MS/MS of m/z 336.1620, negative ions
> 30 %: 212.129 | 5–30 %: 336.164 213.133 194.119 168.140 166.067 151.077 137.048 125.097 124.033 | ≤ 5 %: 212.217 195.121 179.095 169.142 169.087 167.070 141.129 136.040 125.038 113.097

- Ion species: [M-H]-
- What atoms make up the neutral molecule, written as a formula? C18H24FNO4
- Determine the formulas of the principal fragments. 212.129 C11H18NO3-; 194.119 C11H16NO2-; 168.140 C10H18NO-; 166.067 C9H9FNO-; 151.077 C9H11O2-; 137.048 C7H7NO2-; 125.097 C8H13O-; 124.033 C7H5FO-
- What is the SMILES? CC(C)CC(C)(CC(=O)O)C(=O)N1CCOc2cc(F)ccc2C1
- Instrument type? Bruker timsTOF Pro 2
- CE: 20/40/60 eV combined
- CCS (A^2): 178.9
